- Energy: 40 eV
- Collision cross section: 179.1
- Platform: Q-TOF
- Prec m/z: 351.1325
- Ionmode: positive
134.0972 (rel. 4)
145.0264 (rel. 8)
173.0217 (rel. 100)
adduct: [M+H]+
neutral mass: 350.1242
formula: C18H17F3N2O2
precursor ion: C18H18F3N2O2+
fragments: 173.0217 C8H4F3O+, 145.0264 C7H4F3+
rdbe: 10
smiles: CN(C)C(=O)C(NC(=O)c1ccc(C(F)(F)F)cc1)c1ccccc1
